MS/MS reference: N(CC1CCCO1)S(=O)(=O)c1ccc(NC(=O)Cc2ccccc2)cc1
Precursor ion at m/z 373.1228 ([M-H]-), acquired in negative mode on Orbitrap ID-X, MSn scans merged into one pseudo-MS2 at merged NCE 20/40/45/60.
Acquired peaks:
41.9984 | 0.23
63.9623 | 0.25
64.9702 | 0.31
78.9733 | 0.17
91.0427 | 0.27
91.9812 | 0.20
92.0506 | 0.38
105.0459 | 0.48
107.0377 | 0.24
118.0299 | 0.17
133.0407 | 0.63
155.0046 | 0.16
181.9916 | 0.16
255.0806 | 0.83
281.0599 | 1.00
373.1232 | 0.41
